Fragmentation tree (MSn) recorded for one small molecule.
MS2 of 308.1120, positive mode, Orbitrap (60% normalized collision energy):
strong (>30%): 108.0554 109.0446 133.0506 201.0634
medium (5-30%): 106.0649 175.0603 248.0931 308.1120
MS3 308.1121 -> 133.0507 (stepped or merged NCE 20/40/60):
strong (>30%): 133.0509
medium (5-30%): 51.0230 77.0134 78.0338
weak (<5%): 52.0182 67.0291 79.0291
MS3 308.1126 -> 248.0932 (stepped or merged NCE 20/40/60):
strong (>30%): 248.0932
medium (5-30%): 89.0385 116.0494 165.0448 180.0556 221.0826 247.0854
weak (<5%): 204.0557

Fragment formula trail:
C14H13F3N5+ -(C8H8F3N)-> C6H5N4+
C14H13F3N5+ -(F3H3)-> C14H10N5+
1. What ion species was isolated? [M+H]+
2. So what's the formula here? C14H12F3N5
3. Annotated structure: Cn1ncc2c(Nc3cccc(CC(F)(F)F)c3)ncnc21
